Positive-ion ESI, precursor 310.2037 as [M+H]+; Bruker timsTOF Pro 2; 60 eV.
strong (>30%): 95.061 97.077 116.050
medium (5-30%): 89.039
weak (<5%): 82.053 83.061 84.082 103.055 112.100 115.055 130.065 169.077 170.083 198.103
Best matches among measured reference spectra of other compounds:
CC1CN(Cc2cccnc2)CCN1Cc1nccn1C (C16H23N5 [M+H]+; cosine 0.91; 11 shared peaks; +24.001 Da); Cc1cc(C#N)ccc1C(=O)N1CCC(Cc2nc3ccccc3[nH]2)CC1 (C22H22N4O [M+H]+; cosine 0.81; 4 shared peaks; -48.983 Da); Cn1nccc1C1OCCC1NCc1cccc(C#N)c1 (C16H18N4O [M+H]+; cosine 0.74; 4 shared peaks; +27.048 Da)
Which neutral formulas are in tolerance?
C18H23N5 (+3.5 ppm), C12H25F2N5O2 (-3.9 ppm), C13H29FN3O2P (-5.6 ppm), C14H29ClFN3O (-6.1 ppm), C15H29F2NOS (+8.5 ppm); 14 CHNOPSFCl formulas within 10 ppm
What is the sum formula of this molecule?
C18H23N5
Predicted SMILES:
N1(Cc2nccn2C)CCN(Cc2ccc(C#N)cc2)CC1C
